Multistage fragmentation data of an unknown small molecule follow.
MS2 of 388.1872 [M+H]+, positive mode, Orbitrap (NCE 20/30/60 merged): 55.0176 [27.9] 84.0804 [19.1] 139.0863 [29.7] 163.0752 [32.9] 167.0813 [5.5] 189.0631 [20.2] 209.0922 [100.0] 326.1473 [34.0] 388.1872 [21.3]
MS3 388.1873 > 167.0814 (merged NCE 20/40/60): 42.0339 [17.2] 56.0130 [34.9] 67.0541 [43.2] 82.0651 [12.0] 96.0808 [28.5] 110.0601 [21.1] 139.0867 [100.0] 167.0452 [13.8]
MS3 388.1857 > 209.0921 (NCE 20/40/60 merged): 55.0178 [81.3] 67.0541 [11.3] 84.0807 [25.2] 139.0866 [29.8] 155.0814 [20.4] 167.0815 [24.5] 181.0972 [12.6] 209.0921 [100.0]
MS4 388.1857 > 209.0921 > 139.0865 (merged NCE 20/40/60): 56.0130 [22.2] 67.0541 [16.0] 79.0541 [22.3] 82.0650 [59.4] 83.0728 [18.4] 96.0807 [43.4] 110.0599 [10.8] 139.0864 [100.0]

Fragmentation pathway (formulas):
C20H26N3O5+ -(C12H15NO3)-> C8H11N2O2+
C20H26N3O5+ -(C10H13NO2)-> C10H13N2O3+ -(C3H2O2)-> C7H11N2O+
- what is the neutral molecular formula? C20H25N3O5
- In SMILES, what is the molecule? O=C(CCN1C(=O)NC2(CCCC2)C1=O)NCCc1ccc2c(c1)OCCO2
